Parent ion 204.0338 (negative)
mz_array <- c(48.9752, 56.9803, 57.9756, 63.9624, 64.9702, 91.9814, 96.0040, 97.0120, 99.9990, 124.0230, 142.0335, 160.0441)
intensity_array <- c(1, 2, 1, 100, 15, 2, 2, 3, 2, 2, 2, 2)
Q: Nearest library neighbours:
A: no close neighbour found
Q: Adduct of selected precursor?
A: [M-H]-
Q: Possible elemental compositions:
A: C5H5F2N5O2 (-0.3 ppm), C7H11NO4S (+1.0 ppm), C10H8ClN3 (+2.0 ppm), C6H9FN3O2P (-2.8 ppm), C7H9ClFN3O (-3.6 ppm)
Q: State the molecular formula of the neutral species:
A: C7H11NO4S
Q: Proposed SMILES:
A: O=C(O)C1C2CCCN(C2)S1(=O)=O
Q: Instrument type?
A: Orbitrap ID-X
Q: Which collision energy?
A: NCE 60
